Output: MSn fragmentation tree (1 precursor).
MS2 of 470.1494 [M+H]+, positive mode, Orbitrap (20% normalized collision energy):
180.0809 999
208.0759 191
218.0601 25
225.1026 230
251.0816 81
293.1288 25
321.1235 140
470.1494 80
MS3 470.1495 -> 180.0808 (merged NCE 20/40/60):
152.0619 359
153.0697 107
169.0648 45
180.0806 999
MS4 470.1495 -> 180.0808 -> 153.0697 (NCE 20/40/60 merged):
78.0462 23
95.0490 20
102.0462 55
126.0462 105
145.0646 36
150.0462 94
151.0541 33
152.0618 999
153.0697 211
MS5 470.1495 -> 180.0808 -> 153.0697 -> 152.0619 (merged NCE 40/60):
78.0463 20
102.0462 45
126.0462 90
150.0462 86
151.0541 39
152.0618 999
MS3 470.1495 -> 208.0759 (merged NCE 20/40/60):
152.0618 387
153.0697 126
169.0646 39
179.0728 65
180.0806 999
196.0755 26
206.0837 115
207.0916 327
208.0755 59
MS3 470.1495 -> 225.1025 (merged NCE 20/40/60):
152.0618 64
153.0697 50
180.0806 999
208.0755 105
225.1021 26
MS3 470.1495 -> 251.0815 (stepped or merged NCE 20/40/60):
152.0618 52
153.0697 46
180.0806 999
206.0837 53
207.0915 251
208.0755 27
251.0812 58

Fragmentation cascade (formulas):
C22H21F5N3O3+ -(C9H11F5N2O3)-> C13H10N+ -(CHN)-> C12H9+ -(H)-> C12H8+
C22H21F5N3O3+ -(C8H11F5N2O2)-> C14H10NO+
C22H21F5N3O3+ -(C8H8F5NO2)-> C14H13N2O+
C22H21F5N3O3+ -(C7H10F5NO)-> C15H11N2O2+
- Formula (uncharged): C22H20F5N3O3
- Assigned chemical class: Dibenzazepines
- Canonical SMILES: CC(C)(C(=O)NCC(F)(F)C(F)(F)F)C(=O)NC1C(=O)Nc2ccccc2-c2ccccc21
